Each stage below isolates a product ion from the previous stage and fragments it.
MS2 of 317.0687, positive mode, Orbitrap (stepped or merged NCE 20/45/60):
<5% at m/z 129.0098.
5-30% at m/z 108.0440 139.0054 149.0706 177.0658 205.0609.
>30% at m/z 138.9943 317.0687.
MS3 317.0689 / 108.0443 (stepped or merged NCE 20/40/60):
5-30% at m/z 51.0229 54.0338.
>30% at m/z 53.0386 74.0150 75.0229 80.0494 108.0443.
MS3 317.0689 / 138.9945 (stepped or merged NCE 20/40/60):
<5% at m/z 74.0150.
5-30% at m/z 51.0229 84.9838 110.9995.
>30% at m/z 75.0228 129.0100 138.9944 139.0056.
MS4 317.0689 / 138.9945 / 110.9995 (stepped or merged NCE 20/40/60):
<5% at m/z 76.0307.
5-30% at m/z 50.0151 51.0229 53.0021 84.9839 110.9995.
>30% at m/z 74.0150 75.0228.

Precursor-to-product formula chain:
C16H14ClN2O3+, minus C9H10N2O2 gives C7H4ClO+, minus CO gives C6H4Cl+
1. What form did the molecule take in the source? [M+H]+
2. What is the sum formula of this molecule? C16H13ClN2O3
3. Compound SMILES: COc1cc(C)c2c(N)c(C(=O)c3ccc(Cl)cc3)oc2n1
